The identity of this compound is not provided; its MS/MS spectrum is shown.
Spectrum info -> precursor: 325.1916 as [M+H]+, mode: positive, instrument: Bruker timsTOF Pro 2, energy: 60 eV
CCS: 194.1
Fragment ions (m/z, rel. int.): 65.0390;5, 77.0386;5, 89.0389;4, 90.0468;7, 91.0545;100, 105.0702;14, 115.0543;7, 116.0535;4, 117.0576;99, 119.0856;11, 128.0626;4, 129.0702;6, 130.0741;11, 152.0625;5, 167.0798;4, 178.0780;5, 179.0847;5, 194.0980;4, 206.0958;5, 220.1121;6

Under [M+H]+, neutral M equals 325.1916 - 1.0073 = 324.1843 Da.
Of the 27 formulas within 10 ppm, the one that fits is C20H24N2O2 (+1.7 ppm, RDBE 10).
Peak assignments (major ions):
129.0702 C10H9+, loss of C10H16N2O2
119.0856 C9H11+, loss of C11H14N2O2
117.0576 C8H7N+, loss of C12H18NO2
115.0543 C9H7+, loss of C11H18N2O2
105.0702 C8H9+, loss of C12H16N2O2
91.0545 C7H7+, loss of C13H18N2O2; benzyl/tropylium
90.0468 C7H6+, loss of C13H19N2O2
Possible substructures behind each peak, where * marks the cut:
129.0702 *c1cccc(C2CC(*)C2)c1
105.0702 *C(*)c1cccc(C)c1
91.0545 *c1cccc(C)c1
90.0468 *c1cccc(C)c1
Answer: C20H24N2O2, Cc1cccc(C2CC(Nc3cccc(C(=O)NCCO)c3)C2)c1
Note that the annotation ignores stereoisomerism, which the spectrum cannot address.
